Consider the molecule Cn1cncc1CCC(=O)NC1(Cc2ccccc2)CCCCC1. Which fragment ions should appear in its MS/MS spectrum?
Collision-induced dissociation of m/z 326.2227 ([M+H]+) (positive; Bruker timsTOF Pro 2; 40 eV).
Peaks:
strong (>30%): 154.0980 [C7H12N3O+] 95.0611 [C5H7N2+]
medium (5-30%): 326.2236 [C20H28N3O+] 137.0715 [C7H9N2O+] 109.0766 [C6H9N2+] 110.0842 [C6H10N2+] 91.0550 [C7H7+]
